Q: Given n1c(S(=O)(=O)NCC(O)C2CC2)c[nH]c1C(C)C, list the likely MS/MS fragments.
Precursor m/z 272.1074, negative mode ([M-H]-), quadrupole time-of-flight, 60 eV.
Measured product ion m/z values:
65.0151 | 0.16 (C3HN2-)
77.9660 | 0.20 (NO2S-)
93.0459 | 0.18 (C5H5N2-)
94.0538 | 0.27 (C5H6N2-)
108.0570 | 0.05
108.0696 | 0.34 (C6H8N2-)
109.0409 | 0.60
109.0778 | 1.00 (C6H9N2-)
124.0634 | 0.11
CCS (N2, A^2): 159.7
